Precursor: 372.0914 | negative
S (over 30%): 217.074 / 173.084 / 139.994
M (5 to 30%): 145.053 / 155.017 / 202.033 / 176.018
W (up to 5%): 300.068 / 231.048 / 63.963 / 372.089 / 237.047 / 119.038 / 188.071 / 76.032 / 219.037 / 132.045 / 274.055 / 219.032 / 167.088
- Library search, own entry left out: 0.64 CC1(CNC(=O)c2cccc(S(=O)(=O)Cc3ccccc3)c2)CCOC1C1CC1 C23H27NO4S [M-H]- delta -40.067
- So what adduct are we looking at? [M-H]-
- Which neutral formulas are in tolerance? C19H19NO5S (+0.8 ppm), C22H16ClN3O (+1.3 ppm), C11H24ClN5O3S2 (-6.0 ppm), C19H16FNO6 (+6.7 ppm), C18H20N3O2PS (-7.3 ppm); 117 CHNOPSFCl formulas within 10 ppm
- Anyone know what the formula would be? C19H19NO5S
- Peak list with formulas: 217.074 C12H11NO3-, 145.053 C9H7NO-, 139.994 C6H4O2S-
- What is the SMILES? O=C(NC1CC(C(=O)O)C1)c1cccc(S(=O)(=O)Cc2ccccc2)c1
- Identified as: (1s,3s)-3-(3-phenylmethanesulfonylbenzamido)cyclobutane-1-carboxylic acid
- Instrument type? Bruker timsTOF Pro 2
- Energy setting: 40 eV
- CCS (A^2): 182.2
